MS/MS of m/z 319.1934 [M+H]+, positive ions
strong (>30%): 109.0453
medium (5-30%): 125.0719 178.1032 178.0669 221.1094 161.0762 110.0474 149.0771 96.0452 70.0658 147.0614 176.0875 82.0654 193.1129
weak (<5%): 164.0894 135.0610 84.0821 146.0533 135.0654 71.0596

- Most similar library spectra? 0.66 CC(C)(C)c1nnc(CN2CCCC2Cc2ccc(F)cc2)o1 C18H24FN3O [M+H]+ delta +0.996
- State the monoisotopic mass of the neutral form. 318.1856
- Which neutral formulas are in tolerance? C17H23FN4O (+1.7 ppm), C14H24F2N4O2 (-1.9 ppm), C11H25F3N4O3 (-5.5 ppm), C10H20F2N10 (+6.5 ppm), C19H26O4 (+9.5 ppm); 18 CHNOPSFCl formulas within 10 ppm
- What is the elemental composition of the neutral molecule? C17H23FN4O
- Assign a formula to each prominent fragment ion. 221.1094 C12H14FN2O+, 178.1032 C11H13FN+, 178.0669 C10H9FNO+, 125.0719 C6H9N2O+, 109.0453 C7H6F+
- Deduced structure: NC1CN(C(=O)NC2C3CNCC32)CCC1c1ccc(F)cc1
- Identify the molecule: (3RS,4RS)-3-amino-N-[(1R,5S,6R)-3-azabicyclo[3.1.0]hexan-6-yl]-4-(4-fluorophenyl)piperidine-1-carboxamide
- MS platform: Bruker timsTOF Pro 2
- CE: 40 eV
- CCS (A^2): 183.3
